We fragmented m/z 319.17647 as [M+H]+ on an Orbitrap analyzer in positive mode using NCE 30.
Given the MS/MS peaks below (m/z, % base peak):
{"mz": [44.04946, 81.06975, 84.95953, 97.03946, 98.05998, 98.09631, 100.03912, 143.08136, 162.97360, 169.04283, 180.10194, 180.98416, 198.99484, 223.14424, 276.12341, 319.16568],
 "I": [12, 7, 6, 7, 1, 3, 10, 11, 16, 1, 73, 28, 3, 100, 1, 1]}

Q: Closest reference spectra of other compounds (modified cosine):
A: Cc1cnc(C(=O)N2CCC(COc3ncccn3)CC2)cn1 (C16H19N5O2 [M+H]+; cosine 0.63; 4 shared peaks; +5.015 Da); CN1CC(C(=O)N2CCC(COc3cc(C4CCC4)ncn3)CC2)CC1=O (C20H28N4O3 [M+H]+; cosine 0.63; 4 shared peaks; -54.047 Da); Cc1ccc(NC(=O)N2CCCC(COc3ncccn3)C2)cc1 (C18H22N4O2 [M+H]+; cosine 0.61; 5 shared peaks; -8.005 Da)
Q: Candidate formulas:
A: C16H22N4O3 (0.0 ppm), C14H24F2N4S (+0.7 ppm), C8H24ClFN8O2 (-0.9 ppm), C13H26ClF3N2O (+1.9 ppm); 14 CHNOPSFCl formulas within 5 ppm
Q: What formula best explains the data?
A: C16H22N4O3
Q: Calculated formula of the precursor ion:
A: C16H23N4O3+
Q: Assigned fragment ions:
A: 223.14424 C12H19N2O2+; 180.10194 C10H14NO2+; 44.04946 C2H6N+
Q: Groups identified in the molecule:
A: amide; lactam; pyrimidine
Q: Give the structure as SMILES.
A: CN1CC(C(=O)NC2CCC(Oc3ncccn3)CC2)CC1=O
